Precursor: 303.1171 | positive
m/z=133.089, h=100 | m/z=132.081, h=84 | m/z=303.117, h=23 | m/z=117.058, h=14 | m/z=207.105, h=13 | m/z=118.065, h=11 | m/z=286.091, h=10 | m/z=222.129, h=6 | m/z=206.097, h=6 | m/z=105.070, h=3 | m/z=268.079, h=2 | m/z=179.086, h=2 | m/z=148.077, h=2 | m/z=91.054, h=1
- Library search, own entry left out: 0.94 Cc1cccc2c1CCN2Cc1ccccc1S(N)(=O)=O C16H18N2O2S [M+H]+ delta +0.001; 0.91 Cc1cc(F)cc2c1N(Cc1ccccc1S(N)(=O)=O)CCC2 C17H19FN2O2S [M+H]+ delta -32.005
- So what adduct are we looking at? [M+H]+
- Candidate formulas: C16H18N2O2S (+3.1 ppm), C12H24ClFO3S (-6.8 ppm), C13H22N2O2S2 (-8.1 ppm); 48 CHNOPSFCl formulas within 10 ppm
- Anyone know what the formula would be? C16H18N2O2S
- Identify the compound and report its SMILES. Cc1cccc2c1N(Cc1ccccc1S(N)(=O)=O)CC2
- Any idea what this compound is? 2-[(7-methyl-2,3-dihydro-1H-indol-1-yl)methyl]benzene-1-sulfonamide
- Instrument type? Bruker timsTOF Pro 2
- Energy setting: 20/40/60 eV combined
- CCS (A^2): 161.9
